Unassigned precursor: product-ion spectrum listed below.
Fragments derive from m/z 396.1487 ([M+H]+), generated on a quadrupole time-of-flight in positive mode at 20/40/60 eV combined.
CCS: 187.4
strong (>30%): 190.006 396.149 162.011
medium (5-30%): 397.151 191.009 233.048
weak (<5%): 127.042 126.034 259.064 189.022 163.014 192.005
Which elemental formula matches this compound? C22H22ClN3O2
Suggested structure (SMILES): CCOc1ccccc1N1CCN(C(=O)c2ccc(Cl)c3cccnc23)CC1
